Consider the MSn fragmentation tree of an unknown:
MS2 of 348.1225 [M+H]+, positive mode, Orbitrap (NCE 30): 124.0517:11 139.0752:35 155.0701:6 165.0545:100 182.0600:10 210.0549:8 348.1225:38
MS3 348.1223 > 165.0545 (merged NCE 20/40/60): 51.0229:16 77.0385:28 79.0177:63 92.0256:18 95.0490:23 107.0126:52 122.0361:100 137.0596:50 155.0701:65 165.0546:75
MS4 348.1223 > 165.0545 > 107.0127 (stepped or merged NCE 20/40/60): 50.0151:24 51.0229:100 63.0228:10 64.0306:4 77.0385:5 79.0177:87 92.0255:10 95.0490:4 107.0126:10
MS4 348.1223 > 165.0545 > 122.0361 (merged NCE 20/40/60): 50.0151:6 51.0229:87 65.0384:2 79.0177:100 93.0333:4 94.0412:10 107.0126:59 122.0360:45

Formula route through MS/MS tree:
C21H18NO4+ -(C12H9NO)-> C9H9O3+ -(C3H6O)-> C6H3O2+
C21H18NO4+ -(C12H9NO)-> C9H9O3+ -(C2H3O)-> C7H6O2+
formula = C21H17NO4
smiles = COc1cc(OC)cc(C(=O)Nc2ccc3c(c2)oc2ccccc23)c1
name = N-dibenzofuran-3-yl-3,5-dimethoxybenzamide
